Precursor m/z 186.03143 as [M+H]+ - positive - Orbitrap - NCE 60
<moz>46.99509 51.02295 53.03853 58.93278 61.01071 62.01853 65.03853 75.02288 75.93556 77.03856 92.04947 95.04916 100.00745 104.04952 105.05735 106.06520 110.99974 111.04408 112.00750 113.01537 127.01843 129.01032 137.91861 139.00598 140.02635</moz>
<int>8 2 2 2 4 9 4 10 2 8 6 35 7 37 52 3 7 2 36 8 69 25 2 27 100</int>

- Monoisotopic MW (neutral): 185.0244
- List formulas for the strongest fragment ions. 140.02635 C7H7ClN+, 127.01843 C6H6ClN+, 113.01537 C6H6Cl+, 112.00750 C6H5Cl+, 105.05735 C7H7N+, 104.04952 C7H6N+, 77.03856 C6H5+, 75.02288 C6H3+
- Calculated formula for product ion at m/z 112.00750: C6H5Cl+
- Identify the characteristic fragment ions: 77.03856 = phenyl
- Which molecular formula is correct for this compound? C8H8ClNO2
- Functional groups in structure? carboxylic acid; aniline nitrogen; benzene ring; aryl chloride
- Deduced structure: O=C(O)CNc1ccc(Cl)cc1
